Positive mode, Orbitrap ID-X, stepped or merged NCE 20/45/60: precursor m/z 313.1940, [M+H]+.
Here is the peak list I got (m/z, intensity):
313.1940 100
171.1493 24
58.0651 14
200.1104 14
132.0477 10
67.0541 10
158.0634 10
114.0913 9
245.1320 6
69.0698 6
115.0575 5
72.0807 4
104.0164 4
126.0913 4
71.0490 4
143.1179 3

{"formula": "C16H28N2O2S", "smiles": "O=C(CSC1CCCC1)N1CCCN(C2CCOC2)CC1"}
